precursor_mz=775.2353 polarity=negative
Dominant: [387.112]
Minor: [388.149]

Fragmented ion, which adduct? [2M-H]-
What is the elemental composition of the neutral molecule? C18H20N4O4S
Which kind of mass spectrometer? Bruker timsTOF Pro 2
Which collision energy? 20 eV
CCS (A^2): 258.6
